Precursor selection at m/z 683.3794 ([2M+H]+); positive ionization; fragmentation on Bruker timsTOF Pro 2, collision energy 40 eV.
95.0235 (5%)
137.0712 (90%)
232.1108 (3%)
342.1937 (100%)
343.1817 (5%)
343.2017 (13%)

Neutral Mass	341.1852
Formula	C18H23N5O2
Fragments	342.1937 C18H24N5O2+; 137.0712 C7H9N2O+; 95.0235 C4H3N2O+
Smiles	CC(C)n1cc(C(=O)N2CCC(NC(=O)c3cccnc3)CC2)cn1
